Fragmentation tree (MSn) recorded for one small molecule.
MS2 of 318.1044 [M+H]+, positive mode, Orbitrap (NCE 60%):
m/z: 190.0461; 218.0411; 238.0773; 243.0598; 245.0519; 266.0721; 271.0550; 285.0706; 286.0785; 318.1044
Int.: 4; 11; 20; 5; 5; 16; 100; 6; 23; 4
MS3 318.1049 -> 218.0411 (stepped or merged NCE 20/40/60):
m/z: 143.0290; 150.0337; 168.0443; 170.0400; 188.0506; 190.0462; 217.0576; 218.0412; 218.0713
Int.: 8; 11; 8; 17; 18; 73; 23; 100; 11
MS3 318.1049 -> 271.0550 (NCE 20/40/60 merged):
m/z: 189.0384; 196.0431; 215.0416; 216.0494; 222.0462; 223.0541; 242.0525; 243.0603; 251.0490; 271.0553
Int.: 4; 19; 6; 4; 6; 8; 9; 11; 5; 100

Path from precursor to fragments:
C16H14F2N3O2+ -(C2H7O)-> C14H7F2N3O+
Q: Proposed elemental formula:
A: C16H13F2N3O2
Q: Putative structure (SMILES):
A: COC(=O)c1cc2c(ncn2C)c(F)c1Nc1ccccc1F
Q: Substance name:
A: methyl 4-fluoro-5-((2-fluorophenyl)amino)-1-methyl-1H-benzo[d]imidazole-6-carboxylate
